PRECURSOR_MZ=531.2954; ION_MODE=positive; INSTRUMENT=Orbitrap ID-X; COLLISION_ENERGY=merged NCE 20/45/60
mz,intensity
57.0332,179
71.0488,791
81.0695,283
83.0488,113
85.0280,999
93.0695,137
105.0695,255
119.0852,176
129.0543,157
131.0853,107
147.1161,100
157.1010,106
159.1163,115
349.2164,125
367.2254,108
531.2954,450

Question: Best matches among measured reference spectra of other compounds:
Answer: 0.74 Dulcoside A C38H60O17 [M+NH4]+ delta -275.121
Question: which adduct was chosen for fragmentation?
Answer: [M+H]+
Question: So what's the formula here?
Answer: C30H42O8
Question: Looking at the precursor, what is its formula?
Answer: C30H43O8+
Question: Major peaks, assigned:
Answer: 85.0280 C4H5O2+, 81.0695 C6H9+, 71.0488 C4H7O+
Question: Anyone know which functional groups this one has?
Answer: alcohol; glycoside; steroid-type tetracycle
Question: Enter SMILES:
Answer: CC1OC(OC2C=C3CCC4C(CCC5(C)C(c6ccc(=O)oc6)CCC45O)C3(C)CC2)C(O)C(O)C1O
Question: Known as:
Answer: proscillaridin
